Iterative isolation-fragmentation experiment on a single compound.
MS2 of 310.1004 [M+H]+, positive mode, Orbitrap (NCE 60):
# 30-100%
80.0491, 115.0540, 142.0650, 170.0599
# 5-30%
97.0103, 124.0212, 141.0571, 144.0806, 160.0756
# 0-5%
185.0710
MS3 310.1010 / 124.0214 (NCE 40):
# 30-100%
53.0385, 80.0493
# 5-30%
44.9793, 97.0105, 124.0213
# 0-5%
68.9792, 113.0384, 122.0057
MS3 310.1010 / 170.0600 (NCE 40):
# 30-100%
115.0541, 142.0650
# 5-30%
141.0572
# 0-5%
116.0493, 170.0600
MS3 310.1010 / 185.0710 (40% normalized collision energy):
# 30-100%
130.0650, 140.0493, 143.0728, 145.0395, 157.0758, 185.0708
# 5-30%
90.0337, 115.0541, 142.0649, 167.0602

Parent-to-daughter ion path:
C17H16N3OS+, minus C11H10N2O gives C6H6NS+
C17H16N3OS+, minus C6H8N2S gives C11H8NO+
C17H16N3OS+, minus C6H7NS gives C11H9N2O+
Molecular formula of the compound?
C17H15N3OS
Tentative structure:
Cc1ccsc1C=NNC(=O)c1ccc(-n2cccc2)cc1
